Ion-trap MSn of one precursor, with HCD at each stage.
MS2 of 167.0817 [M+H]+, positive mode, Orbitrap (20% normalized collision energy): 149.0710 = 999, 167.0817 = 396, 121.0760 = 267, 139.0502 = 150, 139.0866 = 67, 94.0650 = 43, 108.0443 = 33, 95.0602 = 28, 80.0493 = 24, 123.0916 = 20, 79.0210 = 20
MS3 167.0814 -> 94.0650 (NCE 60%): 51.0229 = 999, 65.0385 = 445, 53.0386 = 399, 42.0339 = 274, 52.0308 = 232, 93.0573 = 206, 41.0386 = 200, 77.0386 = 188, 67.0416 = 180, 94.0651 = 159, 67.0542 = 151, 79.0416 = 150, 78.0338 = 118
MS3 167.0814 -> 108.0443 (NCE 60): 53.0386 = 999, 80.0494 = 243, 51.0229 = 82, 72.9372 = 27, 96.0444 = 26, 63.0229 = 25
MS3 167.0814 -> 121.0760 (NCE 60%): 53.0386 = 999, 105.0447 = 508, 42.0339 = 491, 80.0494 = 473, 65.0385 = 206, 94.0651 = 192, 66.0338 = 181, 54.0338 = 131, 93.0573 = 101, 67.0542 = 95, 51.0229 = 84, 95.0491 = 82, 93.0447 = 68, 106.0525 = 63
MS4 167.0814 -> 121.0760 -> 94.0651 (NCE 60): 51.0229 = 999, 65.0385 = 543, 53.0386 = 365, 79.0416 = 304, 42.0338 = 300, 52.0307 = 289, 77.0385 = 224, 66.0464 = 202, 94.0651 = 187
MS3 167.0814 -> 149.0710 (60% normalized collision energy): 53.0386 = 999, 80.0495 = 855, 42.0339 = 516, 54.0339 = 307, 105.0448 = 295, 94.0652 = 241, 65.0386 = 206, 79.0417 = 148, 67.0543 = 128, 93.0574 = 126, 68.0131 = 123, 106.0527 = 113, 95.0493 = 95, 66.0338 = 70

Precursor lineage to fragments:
C8H11N2O2+ -(C2H5NO)-> C6H6NO+
C8H11N2O2+ -(CH2O2)-> C7H9N2+ -(CHN)-> C6H8N+
C8H11N2O2+ -(H2O)-> C8H9N2O+
Formula	C8H10N2O2
Smiles	Cn1cc(C(=O)O)c(C2CC2)n1
